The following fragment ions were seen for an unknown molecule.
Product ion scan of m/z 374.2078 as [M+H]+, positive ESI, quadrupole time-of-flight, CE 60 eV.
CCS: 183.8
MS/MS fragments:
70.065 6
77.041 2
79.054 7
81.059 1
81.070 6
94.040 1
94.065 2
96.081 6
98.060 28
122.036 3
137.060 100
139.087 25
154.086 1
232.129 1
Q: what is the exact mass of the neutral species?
373.2002
Precursor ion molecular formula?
C20H28N3O4+
Note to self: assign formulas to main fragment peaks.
139.087 C7H11N2O+; 137.060 C8H9O2+; 98.060 C5H8NO+
What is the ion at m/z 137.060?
C8H9O2+
Loss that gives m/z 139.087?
C13H17NO3
Formula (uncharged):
C20H27N3O4
Count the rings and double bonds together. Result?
9
Substructures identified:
amide; lactam; piperidine; piperazine; furan
Translate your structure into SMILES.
CCc1oc(C(=O)N2CC3CCC2CN3C(=O)C2CCCC(=O)N2)cc1C
